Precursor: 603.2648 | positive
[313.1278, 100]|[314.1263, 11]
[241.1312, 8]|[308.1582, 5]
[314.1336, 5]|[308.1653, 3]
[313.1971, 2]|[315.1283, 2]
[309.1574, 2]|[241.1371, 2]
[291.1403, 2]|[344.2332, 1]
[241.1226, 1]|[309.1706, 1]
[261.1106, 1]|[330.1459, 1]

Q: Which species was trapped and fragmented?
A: [2M+Na]+
Q: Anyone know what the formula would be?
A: C14H18N4O3
Q: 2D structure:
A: C1CN(C(=O)C2CC=CCC2)CC1n1cc(C(=O)O)nn1
Q: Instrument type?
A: Bruker timsTOF Pro 2
Q: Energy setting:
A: 20 eV
Q: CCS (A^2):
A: 239.1
